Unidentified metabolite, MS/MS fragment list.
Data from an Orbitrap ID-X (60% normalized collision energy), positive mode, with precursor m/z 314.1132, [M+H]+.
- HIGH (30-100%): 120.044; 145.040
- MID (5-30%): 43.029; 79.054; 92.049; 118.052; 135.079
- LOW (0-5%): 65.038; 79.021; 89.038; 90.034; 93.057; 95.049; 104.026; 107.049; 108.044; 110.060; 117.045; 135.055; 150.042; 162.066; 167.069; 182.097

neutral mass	313.1063
precursor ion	C16H16N3O4+
fragments	145.040 C8H5N2O+, 135.079 C7H9N3+, 135.055 C7H7N2O+, 118.052 C7H6N2+, 117.045 C7H5N2+, 104.026 C7H4O+, 79.054 C6H7+, 43.029 CH3N2+
formula	C16H15N3O4
rdbe	11
class	Phenylpropanoids and polyketides > Depsides and depsidones
groups	carboxylic acid, ester, guanidine, benzene ring
smiles	NC(N)=Nc1ccc(C(=O)Oc2ccc(CC(=O)O)cc2)cc1
